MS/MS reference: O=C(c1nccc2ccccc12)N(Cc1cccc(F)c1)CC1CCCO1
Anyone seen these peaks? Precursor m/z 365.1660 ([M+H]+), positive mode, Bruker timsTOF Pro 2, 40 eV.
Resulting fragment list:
```text
109.0452 = 1.00
128.0500 = 0.41
236.0874 = 0.12
237.0960 = 0.04
83.0293 = 0.04
185.0714 = 0.04
156.0451 = 0.03
365.1657 = 0.02
```
